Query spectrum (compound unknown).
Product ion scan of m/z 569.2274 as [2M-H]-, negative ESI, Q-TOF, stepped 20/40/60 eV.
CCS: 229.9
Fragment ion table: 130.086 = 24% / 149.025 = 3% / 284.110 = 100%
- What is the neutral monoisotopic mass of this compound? 285.1176
- Report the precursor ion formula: C28H33F4N2O6-
- Assign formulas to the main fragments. 284.110 C14H16F2NO3-; 130.086 C6H12NO2-
- formula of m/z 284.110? C14H16F2NO3-
- So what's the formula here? C14H17F2NO3
- rdbe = 6
- Detected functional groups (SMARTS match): carboxylic acid; amide; benzene ring; aryl fluoride
- Predicted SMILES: CCC(C)C(NC(=O)Cc1ccc(F)cc1F)C(=O)O
- What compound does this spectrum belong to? (2S,3S)-2-[2-(2,4-difluorophenyl)acetamido]-3-methylpentanoic acid
